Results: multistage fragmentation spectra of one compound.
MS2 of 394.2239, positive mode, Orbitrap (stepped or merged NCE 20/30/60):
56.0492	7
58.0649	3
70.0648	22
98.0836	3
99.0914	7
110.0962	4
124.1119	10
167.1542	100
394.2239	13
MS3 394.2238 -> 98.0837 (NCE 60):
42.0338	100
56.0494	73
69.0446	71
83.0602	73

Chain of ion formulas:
C22H28N5O2+ -(C17H18N3O2)-> C5H10N2+
{"adduct": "[M+H]+", "formula": "C22H27N5O2", "smiles": "Cc1onc(-c2ccccc2)c1-c1nnc(CN2CCN(C3CCCC3)CC2)o1"}
